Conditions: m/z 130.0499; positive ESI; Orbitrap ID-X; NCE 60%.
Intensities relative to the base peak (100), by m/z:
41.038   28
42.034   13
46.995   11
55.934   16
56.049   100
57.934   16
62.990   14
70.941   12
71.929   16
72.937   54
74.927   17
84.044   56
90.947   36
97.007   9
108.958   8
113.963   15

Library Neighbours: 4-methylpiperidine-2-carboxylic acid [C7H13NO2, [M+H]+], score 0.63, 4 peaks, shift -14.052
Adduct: [M+H-H2O]+
Formula: C5H9NO4
Fragments: 84.044 C4H6NO+; 56.049 C3H6N+; 41.038 C3H5+
Class: Carboxylic acids and derivatives / Amino acids, peptides, and analogues
Np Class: Amino acids and Peptides / Small peptides
Smiles: C(CC(N)C(=O)O)C(=O)O
Name: L-glutamic acid
Reported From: Caenorhabditis elegans, Pisum sativum and others
